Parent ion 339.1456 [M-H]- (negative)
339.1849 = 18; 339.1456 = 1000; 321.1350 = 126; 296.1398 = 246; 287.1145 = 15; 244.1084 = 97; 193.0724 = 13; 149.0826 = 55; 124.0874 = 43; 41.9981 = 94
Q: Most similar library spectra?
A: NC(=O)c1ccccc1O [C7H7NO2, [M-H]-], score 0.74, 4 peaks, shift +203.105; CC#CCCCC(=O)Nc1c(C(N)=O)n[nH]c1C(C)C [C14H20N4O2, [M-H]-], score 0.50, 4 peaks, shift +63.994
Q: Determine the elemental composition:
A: C18H20N4O3
Q: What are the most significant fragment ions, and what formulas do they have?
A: 321.1350 C18H17N4O2-; 296.1398 C17H18N3O2-; 244.1084 C13H14N3O2-; 149.0826 C7H9N4-; 41.9981 CNO-
Q: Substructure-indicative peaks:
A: 41.9981 = cyanate
Q: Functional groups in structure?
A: amide; benzene ring; pyrazole; alkyne
Q: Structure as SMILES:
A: NC(=O)c1n[nH]c(C(C)C)c1NC(=O)c1ccc(OCCC#C)cc1
Q: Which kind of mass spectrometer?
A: Orbitrap ID-X
Q: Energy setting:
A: NCE 20
